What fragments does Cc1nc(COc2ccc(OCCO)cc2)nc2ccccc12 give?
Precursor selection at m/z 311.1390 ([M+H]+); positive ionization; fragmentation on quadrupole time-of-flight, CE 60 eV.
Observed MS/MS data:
   mass/charge         height
=============================
       91.0548             22
      102.0343             14
      116.0503             21
      117.0578             69
      118.0655             46
      143.0611            100
      157.0763             17
      158.0845             92
